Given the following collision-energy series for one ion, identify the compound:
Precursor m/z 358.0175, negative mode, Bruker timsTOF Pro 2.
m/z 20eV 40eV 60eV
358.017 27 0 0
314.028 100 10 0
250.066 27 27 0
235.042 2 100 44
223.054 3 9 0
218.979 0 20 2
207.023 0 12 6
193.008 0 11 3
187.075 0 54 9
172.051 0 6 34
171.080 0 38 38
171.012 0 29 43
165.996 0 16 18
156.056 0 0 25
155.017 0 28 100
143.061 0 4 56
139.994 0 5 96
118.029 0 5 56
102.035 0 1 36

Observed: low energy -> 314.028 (C11H12N3O4S2-) base peak; high energy -> 155.017 (C7H7O2S-) base peak.
Adduct: [M-H]-
Fragments: 314.028 C11H12N3O4S2-, 218.979 C7H7O4S2-, 155.017 C7H7O2S-, 139.994 C4H2N3OS-
Formula: C12H13N3O6S2
Smiles: Cn1ncc(NS(=O)(=O)c2ccc(S(C)(=O)=O)cc2)c1C(=O)O
